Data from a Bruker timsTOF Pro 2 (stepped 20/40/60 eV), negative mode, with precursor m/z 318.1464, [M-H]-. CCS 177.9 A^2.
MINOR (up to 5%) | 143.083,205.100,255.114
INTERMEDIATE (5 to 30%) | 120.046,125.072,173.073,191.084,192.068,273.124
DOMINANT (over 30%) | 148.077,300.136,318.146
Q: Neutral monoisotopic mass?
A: 319.1532
Q: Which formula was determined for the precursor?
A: C16H20N3O4-
Q: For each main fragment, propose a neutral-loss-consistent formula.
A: 300.136 C16H18N3O3-, 273.124 C15H17N2O3-, 191.084 C10H11N2O2-, 173.073 C10H9N2O-, 148.077 C9H10NO-
Q: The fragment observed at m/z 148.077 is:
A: C9H10NO-
Q: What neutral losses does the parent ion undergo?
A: H2O (water) to 300.136, CH3NO (formamide (or NH3 + CO)) to 273.124
Q: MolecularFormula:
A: C16H21N3O4
Q: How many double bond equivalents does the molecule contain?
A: 8
Q: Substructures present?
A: amide, alcohol, pyridine, piperidine
Q: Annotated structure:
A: NC(=O)C1(O)CCCN(C(=O)c2cc3c([nH]c2=O)CCCC3)C1
Q: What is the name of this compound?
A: 3-hydroxy-1-(2-oxo-1,2,5,6,7,8-hexahydroquinoline-3-carbonyl)piperidine-3-carboxamide
